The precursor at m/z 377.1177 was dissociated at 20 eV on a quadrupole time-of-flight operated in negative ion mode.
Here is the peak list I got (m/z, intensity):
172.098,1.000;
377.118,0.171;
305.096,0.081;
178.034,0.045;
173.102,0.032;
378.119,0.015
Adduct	[M-H]-
Formula	C18H22N2O5S
Smiles	Cc1oc(-c2cccs2)nc1CC(=O)N(CCC(=O)O)CC1CCCO1
